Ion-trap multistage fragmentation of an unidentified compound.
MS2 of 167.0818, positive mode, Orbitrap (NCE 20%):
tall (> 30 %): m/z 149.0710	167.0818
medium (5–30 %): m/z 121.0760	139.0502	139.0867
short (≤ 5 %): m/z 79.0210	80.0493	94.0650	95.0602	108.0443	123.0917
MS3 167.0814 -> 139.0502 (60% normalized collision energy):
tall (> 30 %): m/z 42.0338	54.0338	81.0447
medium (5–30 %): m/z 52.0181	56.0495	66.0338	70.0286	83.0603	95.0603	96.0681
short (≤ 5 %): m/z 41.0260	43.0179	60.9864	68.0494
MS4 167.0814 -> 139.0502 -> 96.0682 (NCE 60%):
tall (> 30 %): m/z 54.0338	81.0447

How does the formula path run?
C8H11N2O2+ -(C2H4)-> C6H7N2O2+
What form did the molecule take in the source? [M+H]+. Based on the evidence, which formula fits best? C8H10N2O2. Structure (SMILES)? C(=O)(O)c1cn(C)nc1C1CC1.
